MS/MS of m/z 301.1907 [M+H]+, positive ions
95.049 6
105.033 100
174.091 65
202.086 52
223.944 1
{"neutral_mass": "300.1838", "candidate_formulas": "C8H22F2N8O2 (+0.2 ppm), C18H24N2O2 (-1.2 ppm), C9H26FN6O2P (-1.6 ppm), C13H25ClN6 (+1.7 ppm), C13H24F4N2O (+3.2 ppm); 11 CHNOPSFCl formulas within 5 ppm", "formula": "C18H24N2O2", "fragments": "202.086 C12H12NO2+; 174.091 C11H12NO+; 105.033 C7H5O+; 95.049 C6H7O+", "rdbe": "8", "smiles": "O=C(C1CCCN1C(=O)c1ccccc1)N1CCC(C)CC1", "instrument": "Orbitrap ID-X", "collision_energy": "NCE 15/20/60 merged"}
